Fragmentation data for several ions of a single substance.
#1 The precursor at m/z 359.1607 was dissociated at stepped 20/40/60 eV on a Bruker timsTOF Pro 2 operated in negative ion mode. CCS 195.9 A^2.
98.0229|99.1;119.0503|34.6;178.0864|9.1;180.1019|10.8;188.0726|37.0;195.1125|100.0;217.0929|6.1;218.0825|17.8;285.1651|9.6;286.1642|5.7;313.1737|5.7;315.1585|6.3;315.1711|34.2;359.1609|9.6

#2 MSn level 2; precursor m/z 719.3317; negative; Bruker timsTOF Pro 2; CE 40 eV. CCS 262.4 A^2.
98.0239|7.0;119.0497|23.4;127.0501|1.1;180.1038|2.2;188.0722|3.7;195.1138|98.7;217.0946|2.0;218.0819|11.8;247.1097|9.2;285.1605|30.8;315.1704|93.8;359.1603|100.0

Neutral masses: 360.1680 from 359.1607 as [M-H]-; 360.1695 from 719.3317 as [2M-H]-.
formula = C19H24N2O5
fragments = from the [2M-H]- precursor, 359.1603 C19H23N2O5-, 315.1704 C18H23N2O3-, 285.1605 C17H21N2O2-, 195.1138 C10H15N2O2-, 119.0497 C8H7O-
smiles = C1CCC(N2CC(C(=O)NCc3ccc(OC)c(C(=O)O)c3)CC2=O)C1
name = 5-{[(1-cyclopentyl-5-oxopyrrolidin-3-yl)formamido]methyl}-2-methoxybenzoic acid
